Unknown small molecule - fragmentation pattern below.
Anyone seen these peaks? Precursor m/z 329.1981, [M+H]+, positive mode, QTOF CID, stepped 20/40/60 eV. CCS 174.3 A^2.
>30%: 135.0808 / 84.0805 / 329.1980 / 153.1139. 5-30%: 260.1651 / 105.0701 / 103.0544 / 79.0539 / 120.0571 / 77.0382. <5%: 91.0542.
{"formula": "C18H24N4O2", "smiles": "COc1ccc(C(C)CC(=O)N2CCC(n3ccnn3)CC2)cc1"}
